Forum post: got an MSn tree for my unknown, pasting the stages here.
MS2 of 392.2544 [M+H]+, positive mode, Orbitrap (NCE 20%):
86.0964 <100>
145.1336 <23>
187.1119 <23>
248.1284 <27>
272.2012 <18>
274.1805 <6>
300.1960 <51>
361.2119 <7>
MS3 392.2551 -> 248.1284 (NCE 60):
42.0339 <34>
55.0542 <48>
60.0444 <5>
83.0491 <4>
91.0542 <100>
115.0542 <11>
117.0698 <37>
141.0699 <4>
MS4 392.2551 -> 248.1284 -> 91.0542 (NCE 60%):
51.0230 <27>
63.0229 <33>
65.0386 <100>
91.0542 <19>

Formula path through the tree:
C21H34N3O4+ -(C7H16N2O)-> C14H18NO3+ -(C7H11NO3)-> C7H7+
{"formula": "C21H33N3O4", "smiles": "CNC(=O)C(NC(=O)C(CCCc1ccccc1)C(C)N(O)C=O)C(C)(C)C"}
